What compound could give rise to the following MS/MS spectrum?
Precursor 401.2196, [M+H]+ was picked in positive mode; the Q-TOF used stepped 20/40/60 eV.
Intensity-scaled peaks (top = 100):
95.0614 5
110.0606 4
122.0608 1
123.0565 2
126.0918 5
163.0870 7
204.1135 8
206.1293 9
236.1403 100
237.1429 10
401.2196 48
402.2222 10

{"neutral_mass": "400.2111", "precursor_ion": "C21H29N4O4+", "fragments": "236.1403 C12H18N3O2+; 206.1293 C11H16N3O+; 204.1135 C11H14N3O+", "formula": "C21H28N4O4", "rdbe": "10", "groups": "amide; methoxy; tertiary amine; benzene ring; piperidine", "smiles": "COc1ccc(NC(=O)CCN2CCC(OC)(c3nc(C4CC4)no3)CC2)cc1", "name": "3-[4-(3-cyclopropyl-1,2,4-oxadiazol-5-yl)-4-methoxypiperidin-1-yl]-N-(4-methoxyphenyl)propanamide"}
